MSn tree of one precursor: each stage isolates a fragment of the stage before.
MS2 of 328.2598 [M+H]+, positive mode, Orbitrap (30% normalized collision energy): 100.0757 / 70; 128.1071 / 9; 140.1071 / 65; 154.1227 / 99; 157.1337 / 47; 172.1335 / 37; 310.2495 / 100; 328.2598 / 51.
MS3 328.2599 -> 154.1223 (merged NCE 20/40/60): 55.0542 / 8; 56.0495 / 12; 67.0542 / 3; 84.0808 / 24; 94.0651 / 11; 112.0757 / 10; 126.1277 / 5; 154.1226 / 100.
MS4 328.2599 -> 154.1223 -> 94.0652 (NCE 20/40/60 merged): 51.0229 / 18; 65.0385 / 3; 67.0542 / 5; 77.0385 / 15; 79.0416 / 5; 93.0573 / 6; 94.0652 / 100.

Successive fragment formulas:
C17H34N3O3+ -(C8H18N2O2)-> C9H16NO+ -(C3H8O)-> C6H8N+
1. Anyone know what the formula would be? C17H33N3O3
2. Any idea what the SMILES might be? C1CC(C(=O)NCC(C)(O)CN2CCOCC2)CCN1C(C)C
